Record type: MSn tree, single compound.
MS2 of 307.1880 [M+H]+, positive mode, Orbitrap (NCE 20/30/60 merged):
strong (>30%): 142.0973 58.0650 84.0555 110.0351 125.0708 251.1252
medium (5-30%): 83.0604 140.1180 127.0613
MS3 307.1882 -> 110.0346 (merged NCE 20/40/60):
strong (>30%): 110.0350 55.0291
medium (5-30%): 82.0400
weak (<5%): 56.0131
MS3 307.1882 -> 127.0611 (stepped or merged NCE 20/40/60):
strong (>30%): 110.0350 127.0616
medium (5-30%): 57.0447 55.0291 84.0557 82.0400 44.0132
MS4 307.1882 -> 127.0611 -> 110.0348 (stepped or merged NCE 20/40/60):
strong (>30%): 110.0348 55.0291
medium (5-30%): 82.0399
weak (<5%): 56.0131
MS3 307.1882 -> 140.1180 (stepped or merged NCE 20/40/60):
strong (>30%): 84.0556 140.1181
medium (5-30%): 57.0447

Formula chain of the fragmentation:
C14H23N6O2+ -(C10H19N3O)-> C4H4N3O+
C14H23N6O2+ -(C10H16N2O)-> C4H7N4O+ -(H3N)-> C4H4N3O+
C14H23N6O2+ -(C7H9N3O2)-> C7H14N3+
FORMULA: C14H22N6O2
SMILES: Cc1nc(C(C)(C)NC(=O)Nc2cnn(C(C)(C)C)c2)no1
NAME: 1-(1-tert-butyl-1H-pyrazol-4-yl)-3-[2-(5-methyl-1,2,4-oxadiazol-3-yl)propan-2-yl]urea
